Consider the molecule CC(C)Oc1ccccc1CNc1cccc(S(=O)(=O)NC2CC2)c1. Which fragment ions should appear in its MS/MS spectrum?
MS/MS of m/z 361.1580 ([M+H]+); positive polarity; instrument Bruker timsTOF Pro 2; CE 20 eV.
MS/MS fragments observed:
Product m/z	Abundance	label
361.159	412	C19H25N2O3S+
193.087	657
152.055	1000	C8H10NS+
131.049	491	C9H7O+
121.087	39
